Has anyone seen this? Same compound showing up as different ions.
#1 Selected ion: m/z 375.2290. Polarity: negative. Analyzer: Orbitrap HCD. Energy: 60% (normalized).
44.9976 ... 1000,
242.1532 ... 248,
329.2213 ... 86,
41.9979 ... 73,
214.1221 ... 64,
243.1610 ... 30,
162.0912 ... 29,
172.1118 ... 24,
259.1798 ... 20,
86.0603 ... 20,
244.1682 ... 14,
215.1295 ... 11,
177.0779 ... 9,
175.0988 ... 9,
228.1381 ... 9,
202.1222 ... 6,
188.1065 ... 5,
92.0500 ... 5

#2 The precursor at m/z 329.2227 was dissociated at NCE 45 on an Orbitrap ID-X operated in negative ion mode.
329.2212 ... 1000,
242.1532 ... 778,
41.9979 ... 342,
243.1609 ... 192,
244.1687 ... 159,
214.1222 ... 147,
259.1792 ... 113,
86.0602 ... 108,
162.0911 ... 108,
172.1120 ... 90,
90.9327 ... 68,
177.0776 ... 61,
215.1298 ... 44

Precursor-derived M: 330.2308 from 375.2290 as [M+HCOO]-; 330.2300 from 329.2227 as [M-H]-.
Q: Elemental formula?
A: C20H30N2O2
Q: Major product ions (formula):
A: from the [M-H]- precursor, 244.1687 C16H22NO-; 243.1609 C16H21NO-; 242.1532 C16H20NO-; 214.1222 C14H16NO-; 41.9979 CNO-
Q: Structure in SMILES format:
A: CC(C)NC(=O)C1(c2ccc(NC(=O)C(C)C)cc2)CCCCC1
